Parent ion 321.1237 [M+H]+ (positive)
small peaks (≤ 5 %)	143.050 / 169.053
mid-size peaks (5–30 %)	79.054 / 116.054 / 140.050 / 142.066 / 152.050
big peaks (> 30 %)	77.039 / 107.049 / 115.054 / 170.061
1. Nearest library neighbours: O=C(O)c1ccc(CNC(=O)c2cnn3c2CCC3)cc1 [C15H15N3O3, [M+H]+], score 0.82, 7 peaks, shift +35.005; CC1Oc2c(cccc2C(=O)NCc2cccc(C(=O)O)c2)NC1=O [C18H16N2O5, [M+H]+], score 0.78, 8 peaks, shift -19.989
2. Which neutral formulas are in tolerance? C19H16N2O3 (+1.0 ppm), C13H17N6O2P (+4.3 ppm), C14H22FO5P (-7.7 ppm); 59 CHNOPSFCl formulas within 10 ppm
3. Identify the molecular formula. C19H16N2O3
4. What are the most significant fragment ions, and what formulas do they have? 170.061 C11H8NO+; 152.050 C11H6N+; 142.066 C10H8N+; 107.049 C7H7O+; 77.039 C6H5+
5. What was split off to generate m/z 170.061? C8H9NO2
6. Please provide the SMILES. O=C(NCc1ccc(O)cc1)c1cc(Oc2ccccc2)ccn1
7. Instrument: Bruker timsTOF Pro 2
8. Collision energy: 60 eV
9. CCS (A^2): 181.5
